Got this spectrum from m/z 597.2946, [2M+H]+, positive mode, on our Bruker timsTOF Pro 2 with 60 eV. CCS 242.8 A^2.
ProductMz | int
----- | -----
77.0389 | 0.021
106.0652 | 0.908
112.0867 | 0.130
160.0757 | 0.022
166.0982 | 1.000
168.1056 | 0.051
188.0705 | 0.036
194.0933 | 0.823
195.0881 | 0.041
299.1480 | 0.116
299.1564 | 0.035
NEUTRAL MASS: 298.1430
FORMULA: C16H18N4O2
PRECURSOR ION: C32H37N8O4+
FRAGMENTS: 194.0933 C9H12N3O2+, 166.0982 C8H12N3O+, 106.0652 C7H8N+
SMILES: Cc1n[nH]c(C)c1NC(=O)C1CC(=O)N(c2ccccc2)C1
NAME: N-(3,5-dimethyl-1H-pyrazol-4-yl)-5-oxo-1-phenylpyrrolidine-3-carboxamide
